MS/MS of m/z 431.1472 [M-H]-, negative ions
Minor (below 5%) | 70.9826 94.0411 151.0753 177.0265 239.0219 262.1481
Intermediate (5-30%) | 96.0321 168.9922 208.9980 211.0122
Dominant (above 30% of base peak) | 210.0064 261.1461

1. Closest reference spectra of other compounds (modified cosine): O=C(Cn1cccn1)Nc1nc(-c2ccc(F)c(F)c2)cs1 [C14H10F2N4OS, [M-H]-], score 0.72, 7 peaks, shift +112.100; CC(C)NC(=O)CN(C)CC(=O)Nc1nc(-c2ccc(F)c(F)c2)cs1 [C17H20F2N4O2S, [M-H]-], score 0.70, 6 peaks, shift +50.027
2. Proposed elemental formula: C20H22F2N6OS
3. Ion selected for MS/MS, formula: C20H21F2N6OS-
4. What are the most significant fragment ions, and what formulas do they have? 210.0064 C9H4F2N2S-, 208.9980 C9H3F2N2S-, 94.0411 C4H4N3-
5. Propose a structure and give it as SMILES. CC(C(=O)Nc1nc(-c2ccc(F)c(F)c2)cs1)N1CCN(c2nccn2C)CC1
6. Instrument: Bruker timsTOF Pro 2
7. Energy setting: 60 eV
8. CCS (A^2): 209.9
